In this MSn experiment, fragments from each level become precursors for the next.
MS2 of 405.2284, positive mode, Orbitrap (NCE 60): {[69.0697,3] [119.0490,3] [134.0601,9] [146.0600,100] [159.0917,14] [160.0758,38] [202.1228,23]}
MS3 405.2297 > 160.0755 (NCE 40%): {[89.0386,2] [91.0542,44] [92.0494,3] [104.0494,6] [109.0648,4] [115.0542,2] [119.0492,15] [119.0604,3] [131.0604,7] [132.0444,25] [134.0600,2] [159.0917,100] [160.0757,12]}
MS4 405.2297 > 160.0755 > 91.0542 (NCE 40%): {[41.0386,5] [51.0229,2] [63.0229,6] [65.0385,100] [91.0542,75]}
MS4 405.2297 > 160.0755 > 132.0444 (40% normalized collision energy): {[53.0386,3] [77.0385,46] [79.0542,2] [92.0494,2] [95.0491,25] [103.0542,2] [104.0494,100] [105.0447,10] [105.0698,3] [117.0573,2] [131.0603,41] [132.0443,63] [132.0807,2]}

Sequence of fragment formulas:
C24H29N4O2+ -(C14H19N3O)-> C10H10NO+ -(C3H3NO)-> C7H7+
C24H29N4O2+ -(C14H19N3O)-> C10H10NO+ -(C2H4)-> C8H6NO+
Q: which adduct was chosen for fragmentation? [M+H]+
Suggest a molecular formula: C24H28N4O2
Enter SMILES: CC(C)CC(C(=O)NCCCc1nc2ccccc2[nH]1)N1Cc2ccccc2C1=O
Identify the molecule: N-[3-(1H-benzimidazol-2-yl)propyl]-4-methyl-2-(1-oxo-1,3-dihydro-2H-isoindol-2-yl)pentanamide
